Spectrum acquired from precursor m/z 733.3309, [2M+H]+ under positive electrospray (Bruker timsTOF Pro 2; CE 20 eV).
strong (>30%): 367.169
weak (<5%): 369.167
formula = C18H26N2O4S
fragments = 367.169 C18H27N2O4S+
